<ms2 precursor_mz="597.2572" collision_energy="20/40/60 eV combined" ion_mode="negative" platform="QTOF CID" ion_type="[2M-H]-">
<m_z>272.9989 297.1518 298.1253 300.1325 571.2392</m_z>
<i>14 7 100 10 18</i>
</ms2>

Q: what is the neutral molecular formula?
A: C15H19F2NO3
